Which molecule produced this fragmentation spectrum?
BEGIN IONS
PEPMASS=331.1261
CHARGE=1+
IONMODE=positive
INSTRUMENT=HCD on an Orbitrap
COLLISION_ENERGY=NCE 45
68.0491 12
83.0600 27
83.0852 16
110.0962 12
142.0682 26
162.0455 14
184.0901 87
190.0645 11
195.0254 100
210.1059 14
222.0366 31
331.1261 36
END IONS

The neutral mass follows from [M+H]+ as 331.1261 - 1.0073 = 330.1188 Da.
Mass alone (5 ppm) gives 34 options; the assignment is C13H22N4O2S2, error +1.2 ppm, RDBE 5.
Going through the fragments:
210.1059 C10H16N3S+, loss of C3H7NO2S
184.0901 C8H14N3S+, loss of C5H9NO2S
162.0455 C5H10N2O2S+, loss of C8H13N2S
83.0852 C6H11+, loss of C7H12N4O2S2
83.0600 C4H7N2+, loss of C9H16N2O2S2
Each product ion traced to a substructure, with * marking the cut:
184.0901 *N(*)c1nc(C2CCCCC2)ns1
162.0455 *N1CCN(S(C)(=O)=O)CC1
83.0852 *C1CCCCC1
83.0600 *N1CCN(*)CC1
Confirmed: CS(=O)(=O)N1CCN(c2nc(C3CCCCC3)ns2)CC1 (C13H22N4O2S2).
Isomers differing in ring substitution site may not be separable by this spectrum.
